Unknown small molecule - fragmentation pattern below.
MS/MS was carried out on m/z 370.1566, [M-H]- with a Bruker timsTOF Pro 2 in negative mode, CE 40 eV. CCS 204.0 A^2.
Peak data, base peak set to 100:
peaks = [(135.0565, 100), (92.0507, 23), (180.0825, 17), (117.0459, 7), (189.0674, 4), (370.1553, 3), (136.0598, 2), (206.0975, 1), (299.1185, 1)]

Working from [M-H]-: M = 370.1566 + 1.0073 = 371.1639 Da.
Exam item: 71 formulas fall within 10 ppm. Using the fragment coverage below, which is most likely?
C16H21N9S -0.5 ppm, 99%
C23H21N3O2 +1.3 ppm, 99%
C13H19F2N9O2 +2.4 ppm, 100%
On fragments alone C23H21N3O2 and C13H19F2N9O2 are a draw. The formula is C23H21N3O2 (+1.3 ppm, RDBE 15).
Taking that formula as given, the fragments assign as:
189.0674 C10H9N2O2-, loss of C13H11N
180.0825 C13H10N-, loss of C10H10N2O2
135.0565 C7H7N2O-, loss of C16H13NO
117.0459 C7H5N2-, loss of C16H15NO2
92.0507 C6H6N-, loss of C17H14N2O2
Suggested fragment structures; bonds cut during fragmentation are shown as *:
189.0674 *C(C)C(=O)Nc1ccc(C(N)=O)cc1
180.0825 *Nc1ccc2c(c1)Cc1ccccc1-2
135.0565 *Nc1ccc(C(N)=O)cc1
92.0507 *Nc1ccc(*)cc1
The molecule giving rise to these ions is CC(Nc1ccc2c(c1)Cc1ccccc1-2)C(=O)Nc1ccc(C(N)=O)cc1 (C23H21N3O2).
